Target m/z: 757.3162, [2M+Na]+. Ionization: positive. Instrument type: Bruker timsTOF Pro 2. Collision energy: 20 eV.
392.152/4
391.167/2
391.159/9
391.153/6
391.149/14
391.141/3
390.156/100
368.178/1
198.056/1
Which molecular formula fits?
C19H21N5O3
Structure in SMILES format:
C(C)(C)n1ncc2c(C(=O)N3CC(NC(C)=O)C3)cc(-c3ccco3)nc21
